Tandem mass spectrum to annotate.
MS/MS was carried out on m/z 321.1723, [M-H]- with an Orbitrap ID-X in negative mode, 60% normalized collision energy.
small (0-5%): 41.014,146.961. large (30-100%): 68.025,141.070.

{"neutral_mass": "322.1794", "precursor_ion": "C19H21N4O-", "fragments": "141.070 C11H9-; 68.025 C2H2N3-", "formula": "C19H22N4O", "rdbe": "11", "groups": "amide, benzene ring", "smiles": "CC(C)C(Cn1ccnn1)NC(=O)Cc1cccc2ccccc12"}
